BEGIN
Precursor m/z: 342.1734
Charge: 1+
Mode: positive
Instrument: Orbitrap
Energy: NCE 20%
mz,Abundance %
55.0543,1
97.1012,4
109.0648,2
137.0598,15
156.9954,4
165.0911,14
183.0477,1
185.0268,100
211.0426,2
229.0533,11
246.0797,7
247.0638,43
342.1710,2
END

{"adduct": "[M+H]+", "formula": "C17H27NO4S", "smiles": "c1cc(OCC)c(S(=O)(=O)NC2CCCCCC2)cc1OCC", "name": "N-cycloheptyl-2,5-diethoxybenzenesulfonamide"}
